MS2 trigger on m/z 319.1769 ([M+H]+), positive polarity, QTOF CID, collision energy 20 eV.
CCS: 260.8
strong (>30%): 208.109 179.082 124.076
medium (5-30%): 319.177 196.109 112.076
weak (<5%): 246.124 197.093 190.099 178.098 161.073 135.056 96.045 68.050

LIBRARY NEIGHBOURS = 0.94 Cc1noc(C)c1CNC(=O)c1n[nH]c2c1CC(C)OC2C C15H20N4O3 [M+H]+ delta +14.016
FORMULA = C16H22N4O3
SMILES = CCc1onc(C)c1CNC(=O)c1n[nH]c2c1CC(C)OC2C
